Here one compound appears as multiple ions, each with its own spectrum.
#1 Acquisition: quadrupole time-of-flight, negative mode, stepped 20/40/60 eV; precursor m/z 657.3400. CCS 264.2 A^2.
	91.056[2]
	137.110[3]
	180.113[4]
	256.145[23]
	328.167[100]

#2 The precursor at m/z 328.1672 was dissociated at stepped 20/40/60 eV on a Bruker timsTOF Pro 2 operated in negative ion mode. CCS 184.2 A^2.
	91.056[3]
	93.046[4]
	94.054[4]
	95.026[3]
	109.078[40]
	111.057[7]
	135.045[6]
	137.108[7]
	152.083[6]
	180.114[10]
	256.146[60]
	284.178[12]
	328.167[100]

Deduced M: 329.1736 from 657.3400 as [2M-H]-; 329.1745 from 328.1672 as [M-H]-.
{"formula": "C18H23N3O3", "fragments": "from the [2M-H]- precursor, 328.167 C18H22N3O3-, 256.145 C15H18N3O-, 180.113 C9H14N3O-", "smiles": "n1(CC)cc(C(=O)NCCc2ccc(C(=O)O)cc2)c(C(C)C)n1"}
